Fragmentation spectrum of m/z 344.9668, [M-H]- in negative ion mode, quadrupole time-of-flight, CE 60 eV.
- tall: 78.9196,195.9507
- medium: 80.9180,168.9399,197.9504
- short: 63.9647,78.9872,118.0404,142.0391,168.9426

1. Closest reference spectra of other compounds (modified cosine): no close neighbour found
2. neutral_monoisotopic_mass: 345.9735
3. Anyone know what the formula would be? C10H11BrN4O3S
4. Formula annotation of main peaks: 195.9507 C6H3BrN3-, 168.9399 C5H2BrN2-, 142.0391 C8H4N3-, 78.9196 Br-
5. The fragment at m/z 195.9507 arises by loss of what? C4H7NO3S
6. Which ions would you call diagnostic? 78.9196 = bromide
7. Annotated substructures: amide, nitrile, sulfonamide, pyridine, aryl bromide
8. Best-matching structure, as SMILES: CN(CC(=O)Nc1ccc(Br)c(C#N)n1)S(C)(=O)=O
